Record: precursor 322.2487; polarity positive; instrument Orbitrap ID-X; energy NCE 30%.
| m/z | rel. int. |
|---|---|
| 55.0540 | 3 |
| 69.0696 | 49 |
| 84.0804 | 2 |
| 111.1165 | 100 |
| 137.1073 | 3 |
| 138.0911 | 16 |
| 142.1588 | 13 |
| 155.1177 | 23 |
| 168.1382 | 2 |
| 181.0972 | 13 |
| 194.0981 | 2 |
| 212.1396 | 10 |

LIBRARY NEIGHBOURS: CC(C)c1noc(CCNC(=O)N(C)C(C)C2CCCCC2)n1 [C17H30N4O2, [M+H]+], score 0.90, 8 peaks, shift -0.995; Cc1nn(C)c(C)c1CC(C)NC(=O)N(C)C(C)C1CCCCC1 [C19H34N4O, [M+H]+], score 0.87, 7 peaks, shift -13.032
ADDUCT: [M+H]+
FORMULA: C18H31N3O2
FRAGMENTS: 155.1177 C8H15N2O+, 142.1588 C9H20N+, 138.0911 C8H12NO+, 111.1165 C8H15+, 69.0696 C5H9+
GROUPS: urea
SMILES: Cc1noc(C)c1C(C)CNC(=O)N(C)C1CCC(C)(C)CC1
